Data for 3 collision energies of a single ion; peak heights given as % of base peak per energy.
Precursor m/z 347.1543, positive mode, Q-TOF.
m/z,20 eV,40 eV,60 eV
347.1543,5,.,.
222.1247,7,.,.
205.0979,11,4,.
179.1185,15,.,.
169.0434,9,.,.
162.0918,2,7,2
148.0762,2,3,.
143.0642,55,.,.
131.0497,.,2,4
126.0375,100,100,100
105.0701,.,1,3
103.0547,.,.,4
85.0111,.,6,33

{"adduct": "[M+H]+", "fragments": "205.0979 C11H13N2O2+; 179.1185 C10H15N2O+; 143.0642 C6H11N2S+; 126.0375 C6H8NS+", "formula": "C17H22N4O2S", "smiles": "CNC(=O)c1cccc(CCNC(=O)NC(C)c2csc(C)n2)c1"}
